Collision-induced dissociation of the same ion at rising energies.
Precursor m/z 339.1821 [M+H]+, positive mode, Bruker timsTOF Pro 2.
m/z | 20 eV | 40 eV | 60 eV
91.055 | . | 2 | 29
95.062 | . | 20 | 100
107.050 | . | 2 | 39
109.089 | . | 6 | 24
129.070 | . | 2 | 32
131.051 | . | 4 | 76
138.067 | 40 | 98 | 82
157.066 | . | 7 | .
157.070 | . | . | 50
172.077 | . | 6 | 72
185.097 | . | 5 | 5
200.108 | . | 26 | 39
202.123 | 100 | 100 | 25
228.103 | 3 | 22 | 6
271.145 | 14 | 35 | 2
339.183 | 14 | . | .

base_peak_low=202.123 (C13H16NO+); base_peak_high=95.062 (C5H7N2+)
Base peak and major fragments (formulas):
271.145 C16H19N2O2+, 228.103 C14H14NO2+, 202.123 C13H16NO+, 200.108 C13H14NO+, 172.077 C11H10NO+, 138.067 C6H8N3O+, 131.051 C9H7O+, 129.070 C10H9+
Identify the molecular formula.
C19H22N4O2
In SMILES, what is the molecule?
C1CCN(C(=O)NCCn2cccn2)CC12C=Cc1ccccc1O2
